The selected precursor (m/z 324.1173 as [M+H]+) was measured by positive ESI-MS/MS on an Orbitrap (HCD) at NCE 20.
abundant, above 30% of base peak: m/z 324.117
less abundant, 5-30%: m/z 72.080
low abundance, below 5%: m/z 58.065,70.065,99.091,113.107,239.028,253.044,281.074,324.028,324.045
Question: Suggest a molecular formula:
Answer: C15H18FN3O2S
Question: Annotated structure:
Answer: CC1CNCCCN1S(=O)(=O)c1cccc2cncc(F)c12
Question: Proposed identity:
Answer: Ripasudil
